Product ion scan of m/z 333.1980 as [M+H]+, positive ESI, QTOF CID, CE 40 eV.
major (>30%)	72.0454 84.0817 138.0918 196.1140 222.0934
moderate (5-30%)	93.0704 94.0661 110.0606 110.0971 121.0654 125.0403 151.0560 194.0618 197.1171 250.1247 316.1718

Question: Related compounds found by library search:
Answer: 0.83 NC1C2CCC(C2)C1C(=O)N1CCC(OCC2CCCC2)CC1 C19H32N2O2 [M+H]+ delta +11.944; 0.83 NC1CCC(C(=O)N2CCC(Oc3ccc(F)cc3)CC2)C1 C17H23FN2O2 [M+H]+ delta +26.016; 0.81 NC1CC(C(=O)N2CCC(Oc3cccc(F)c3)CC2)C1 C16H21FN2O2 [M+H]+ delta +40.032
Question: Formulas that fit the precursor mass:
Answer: C19H25FN2O2 (+2.2 ppm), C14H25F5N2O (+6.1 ppm), C12H22F2N8O (+6.8 ppm); 27 CHNOPSFCl formulas within 10 ppm
Question: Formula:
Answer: C19H25FN2O2
Question: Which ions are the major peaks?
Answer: 196.1140 C11H15FNO+, 84.0817 C5H10N+, 72.0454 C3H6NO+
Question: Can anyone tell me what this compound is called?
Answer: 3-[4-(4-fluorophenoxy)piperidine-1-carbonyl]bicyclo[2.2.1]heptan-2-amine
Question: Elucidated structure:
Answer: NC1C2CCC(C2)C1C(=O)N1CCC(Oc2ccc(F)cc2)CC1
